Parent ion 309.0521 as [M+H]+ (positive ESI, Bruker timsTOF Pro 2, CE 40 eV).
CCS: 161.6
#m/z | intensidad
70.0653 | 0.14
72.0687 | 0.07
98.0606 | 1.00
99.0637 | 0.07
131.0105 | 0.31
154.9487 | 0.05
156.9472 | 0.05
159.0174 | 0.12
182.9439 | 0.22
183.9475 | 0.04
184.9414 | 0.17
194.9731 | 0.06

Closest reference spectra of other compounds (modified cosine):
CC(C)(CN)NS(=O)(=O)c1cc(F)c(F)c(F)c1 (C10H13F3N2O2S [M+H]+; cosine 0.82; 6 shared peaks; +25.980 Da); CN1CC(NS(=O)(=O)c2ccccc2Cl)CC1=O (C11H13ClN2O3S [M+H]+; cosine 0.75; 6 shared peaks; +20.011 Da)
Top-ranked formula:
C11H11F3N2O3S
MS2 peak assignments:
131.0105 C6H2F3+, 98.0606 C5H8NO+, 70.0653 C4H8N+
Can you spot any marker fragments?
70.0653 = pyrrolinium (proline/pyrrolidine immonium)
Predicted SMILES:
C1(=O)CC(NS(=O)(=O)c2cc(F)c(F)c(F)c2)CN1C
Compound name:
3,4,5-trifluoro-N-(1-methyl-5-oxopyrrolidin-3-yl)benzene-1-sulfonamide
